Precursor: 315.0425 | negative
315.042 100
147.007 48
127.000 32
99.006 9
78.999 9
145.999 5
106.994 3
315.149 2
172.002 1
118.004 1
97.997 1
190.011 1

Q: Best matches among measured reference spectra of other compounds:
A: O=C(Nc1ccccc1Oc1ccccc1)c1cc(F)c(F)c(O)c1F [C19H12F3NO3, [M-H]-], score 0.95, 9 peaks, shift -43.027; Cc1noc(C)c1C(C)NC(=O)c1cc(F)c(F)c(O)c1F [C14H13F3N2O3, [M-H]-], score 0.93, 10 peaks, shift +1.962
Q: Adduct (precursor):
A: [M-H]-
Q: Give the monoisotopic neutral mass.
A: 316.0493
Q: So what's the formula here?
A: C13H11F3N2O2S
Q: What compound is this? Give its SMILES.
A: n1c(C)sc(C)c1CNC(=O)c1cc(F)c(F)c(O)c1F
Q: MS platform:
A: Bruker timsTOF Pro 2
Q: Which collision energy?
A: 20/40/60 eV combined
Q: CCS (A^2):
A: 172.7
